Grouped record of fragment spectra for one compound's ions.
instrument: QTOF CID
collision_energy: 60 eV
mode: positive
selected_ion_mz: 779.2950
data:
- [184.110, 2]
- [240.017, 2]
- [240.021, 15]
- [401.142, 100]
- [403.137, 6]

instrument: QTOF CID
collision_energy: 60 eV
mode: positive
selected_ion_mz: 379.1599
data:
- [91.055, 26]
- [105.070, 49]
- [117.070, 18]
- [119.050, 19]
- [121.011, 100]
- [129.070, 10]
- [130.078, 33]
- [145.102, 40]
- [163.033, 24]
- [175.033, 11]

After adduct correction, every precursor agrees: 378.1529 from 779.2950 as [2M+Na]+, 378.1526 from 379.1599 as [M+H]+.
Proposed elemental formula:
C21H22N4OS
Can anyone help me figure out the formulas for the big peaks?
from the [2M+Na]+ precursor, 401.142 C21H22N4NaOS+; 240.021 C10H7N3NaOS+
Putative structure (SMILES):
Cc1cccc(C2CCCN2C(=O)NCc2nnc(-c3ccccc3)s2)c1
Library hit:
2-(3-methylphenyl)-N-[(5-phenyl-1,3,4-thiadiazol-2-yl)methyl]pyrrolidine-1-carboxamide
